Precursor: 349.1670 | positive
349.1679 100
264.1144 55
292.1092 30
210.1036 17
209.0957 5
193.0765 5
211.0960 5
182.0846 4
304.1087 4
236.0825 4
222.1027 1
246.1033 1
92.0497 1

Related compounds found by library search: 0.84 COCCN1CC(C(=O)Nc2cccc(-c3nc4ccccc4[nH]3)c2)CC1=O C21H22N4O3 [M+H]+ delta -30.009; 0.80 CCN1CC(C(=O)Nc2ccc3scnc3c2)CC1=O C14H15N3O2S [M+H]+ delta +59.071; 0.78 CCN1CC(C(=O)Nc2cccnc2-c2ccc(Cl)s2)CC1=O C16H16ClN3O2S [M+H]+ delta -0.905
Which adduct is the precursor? [M+H]+
Provide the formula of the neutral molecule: C20H20N4O2
Major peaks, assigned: 304.1087 C18H14N3O2+, 292.1092 C17H14N3O2+, 264.1144 C16H14N3O+, 236.0825 C14H10N3O+, 210.1036 C13H12N3+, 193.0765 C13H9N2+, 182.0846 C12H10N2+
Report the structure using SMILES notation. CCN1CC(C(=O)Nc2cccc(-c3nc4ccccc4[nH]3)c2)CC1=O
Instrument: Bruker timsTOF Pro 2
Which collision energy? 20/40/60 eV combined
CCS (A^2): 181.3
